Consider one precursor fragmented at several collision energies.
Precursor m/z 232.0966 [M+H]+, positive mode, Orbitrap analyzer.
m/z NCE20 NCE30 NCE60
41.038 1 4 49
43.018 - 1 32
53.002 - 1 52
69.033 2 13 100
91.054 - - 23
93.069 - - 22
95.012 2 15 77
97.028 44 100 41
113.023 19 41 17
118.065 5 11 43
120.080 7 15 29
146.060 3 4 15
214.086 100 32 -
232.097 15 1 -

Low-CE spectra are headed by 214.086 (C13H12NO2+); high-CE spectra are headed by 69.033 (C4H5O+).
1. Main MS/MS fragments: 214.086 C13H12NO2+, 146.060 C9H8NO+, 120.080 C8H10N+, 118.065 C8H8N+, 113.023 C5H5O3+, 97.028 C5H5O2+, 95.012 C5H3O2+, 93.069 C7H9+
2. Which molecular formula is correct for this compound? C13H13NO3
3. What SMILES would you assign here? O=C(O)C1(C(=O)N2Cc3ccccc3C2)CC1
